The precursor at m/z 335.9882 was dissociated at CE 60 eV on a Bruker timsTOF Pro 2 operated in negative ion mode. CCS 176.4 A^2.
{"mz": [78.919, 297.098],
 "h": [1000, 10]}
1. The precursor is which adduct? [M-H]-
2. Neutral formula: C14H12BrNO4
3. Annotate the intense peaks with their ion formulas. 78.919 Br-
4. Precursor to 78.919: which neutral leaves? C14H11NO4
5. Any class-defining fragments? 78.919 = bromide
6. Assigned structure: C(=O)(O)c1ccc(CCNC(=O)c2ccc(Br)o2)cc1
7. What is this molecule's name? 4-{2-[(5-bromofuran-2-yl)formamido]ethyl}benzoic acid
